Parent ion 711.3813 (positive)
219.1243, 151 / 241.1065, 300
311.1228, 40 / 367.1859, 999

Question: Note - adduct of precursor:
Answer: [2M+Na]+
Question: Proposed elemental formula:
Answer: C17H24N6O2
Question: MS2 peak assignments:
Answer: 367.1859 C17H24N6NaO2+; 311.1228 C13H16N6NaO2+; 241.1065 C11H14N4NaO+; 219.1243 C11H15N4O+
Question: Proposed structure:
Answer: CC(C)(C)c1noc(CN2CCC(C(=O)Nc3ncccn3)CC2)n1
Question: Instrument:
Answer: Bruker timsTOF Pro 2
Question: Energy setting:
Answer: 40 eV
Question: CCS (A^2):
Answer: 264.8
